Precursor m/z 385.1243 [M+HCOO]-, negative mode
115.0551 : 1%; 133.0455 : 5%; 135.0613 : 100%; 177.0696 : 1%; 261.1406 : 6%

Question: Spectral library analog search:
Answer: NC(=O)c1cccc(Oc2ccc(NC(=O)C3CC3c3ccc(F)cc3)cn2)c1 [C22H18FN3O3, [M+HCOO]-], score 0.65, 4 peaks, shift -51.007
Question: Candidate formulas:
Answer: C16H21FN2O3S (+1.2 ppm), C11H25ClN6S2 (-2.8 ppm), C11H22ClFN6OS (+3.7 ppm), C15H26ClFO3S (-4.2 ppm), C9H18F2N8O2S (+5.7 ppm); 68 CHNOPSFCl formulas within 10 ppm
Question: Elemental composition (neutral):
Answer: C16H21FN2O3S
Question: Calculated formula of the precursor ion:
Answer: C17H22FN2O5S-
Question: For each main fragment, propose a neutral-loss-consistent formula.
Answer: 261.1406 C15H18FN2O-, 135.0613 C9H8F-, 133.0455 C9H6F-
Question: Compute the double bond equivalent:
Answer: 7
Question: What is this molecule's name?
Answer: 4-(3-fluorophenyl)-N-(1-methanesulfonylpiperidin-3-yl)but-3-enamide
Question: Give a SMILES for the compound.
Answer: CS(=O)(=O)N1CCCC(NC(=O)CC=Cc2cccc(F)c2)C1
Question: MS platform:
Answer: Bruker timsTOF Pro 2
Question: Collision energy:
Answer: 40 eV
Question: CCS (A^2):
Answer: 191.7
